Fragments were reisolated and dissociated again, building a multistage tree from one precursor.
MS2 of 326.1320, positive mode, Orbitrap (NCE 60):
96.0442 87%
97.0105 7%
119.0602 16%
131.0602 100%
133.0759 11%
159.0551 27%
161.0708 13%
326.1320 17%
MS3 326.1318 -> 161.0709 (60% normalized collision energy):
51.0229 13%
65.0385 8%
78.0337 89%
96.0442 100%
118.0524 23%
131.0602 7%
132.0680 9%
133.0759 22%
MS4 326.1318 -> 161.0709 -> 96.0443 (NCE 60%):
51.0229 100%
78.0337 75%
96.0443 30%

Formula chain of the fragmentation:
C18H20N3OS+ -(C9H11NS)-> C9H9N2O+ -(C4H3N)-> C5H6NO+
{"adduct": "[M+H]+", "formula": "C18H19N3OS", "smiles": "Cc1nc2ccccn2c1C(=O)N1CCC(c2cccs2)CC1"}
